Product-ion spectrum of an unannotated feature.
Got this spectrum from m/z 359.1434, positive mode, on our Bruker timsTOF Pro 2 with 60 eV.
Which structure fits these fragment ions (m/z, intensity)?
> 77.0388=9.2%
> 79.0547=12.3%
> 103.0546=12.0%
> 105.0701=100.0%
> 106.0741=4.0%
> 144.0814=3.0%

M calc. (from [M+H]+): 359.1434 - 1.0073 = 358.1361 Da
Mass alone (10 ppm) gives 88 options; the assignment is C19H22N2O3S, error +2.8 ppm, RDBE 10.
Breaking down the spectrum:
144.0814 C10H10N+, loss of C9H13NO3S
105.0701 C8H9+, loss of C11H14N2O3S
103.0546 C8H7+, loss of C11H16N2O3S
79.0547 C6H7+, loss of C13H16N2O3S
77.0388 C6H5+, loss of C13H18N2O3S; phenyl
Explained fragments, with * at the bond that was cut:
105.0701 *Cc1ccc(C)cc1
103.0546 *Cc1ccc(C)cc1
Structure: Cc1ccc(CN(C)S(=O)(=O)c2ccc(N3CCCC3=O)cc2)cc1 (C19H22N2O3S).
Exact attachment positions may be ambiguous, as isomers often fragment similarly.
